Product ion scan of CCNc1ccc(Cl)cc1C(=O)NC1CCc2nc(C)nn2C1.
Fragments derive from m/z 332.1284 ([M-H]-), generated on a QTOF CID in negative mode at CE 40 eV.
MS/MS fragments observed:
strong (>30%): 126.0114 [C6H5ClN-] 154.0429 [C8H9ClN-] 179.0385 [C9H8ClN2-] 237.0810 [C12H14ClN2O-]
medium (5-30%): 96.0566 [C4H6N3-] 111.0012 [C6H4Cl-] 134.0723 [C7H8N3-] 152.0267 [C8H7ClN-] 177.0763 [C8H9N4O-] 197.0494 [C9H10ClN2O-] 332.1284 [C16H19ClN5O-]
weak (<5%): 82.0406 [C3H4N3-] 122.0720 [C6H8N3-] 144.0449 [C9H6NO-] 152.0803 196.0535 [C10H11ClNO-]
CCS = 180.8
